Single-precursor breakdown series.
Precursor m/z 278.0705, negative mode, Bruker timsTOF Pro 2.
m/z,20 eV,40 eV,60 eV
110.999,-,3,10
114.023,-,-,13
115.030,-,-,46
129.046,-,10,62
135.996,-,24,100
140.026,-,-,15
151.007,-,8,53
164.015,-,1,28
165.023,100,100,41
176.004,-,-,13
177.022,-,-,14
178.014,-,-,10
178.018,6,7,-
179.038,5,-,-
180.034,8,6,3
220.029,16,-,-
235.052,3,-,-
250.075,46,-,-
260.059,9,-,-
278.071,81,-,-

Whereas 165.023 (C8H6ClN2-) is the most intense fragment under gentle conditions, 135.996 (C7H3ClN-) prevails under harsh ones.
ADDUCT: [M-H]-
FRAGMENTS: 250.075 C12H13ClN3O-, 220.029 C10H7ClN3O-, 177.022 C9H6ClN2-, 165.023 C8H6ClN2-, 151.007 C7H4ClN2-, 135.996 C7H3ClN-, 129.046 C8H5N2-, 115.030 C7H3N2-
FORMULA: C13H14ClN3O2
SMILES: Cn1c(CNC(=O)C2(O)CC2)nc2cc(Cl)ccc21
